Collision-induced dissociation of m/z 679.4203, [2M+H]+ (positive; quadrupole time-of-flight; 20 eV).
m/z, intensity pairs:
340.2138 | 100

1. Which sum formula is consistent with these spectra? C19H25N5O
2. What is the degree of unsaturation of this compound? 10
3. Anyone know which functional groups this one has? amide; secondary amine; benzene ring; piperidine
4. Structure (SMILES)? Cc1ccc2c(c1)N(C(=O)c1nnn(C3CCNCC3)c1C)CCC2
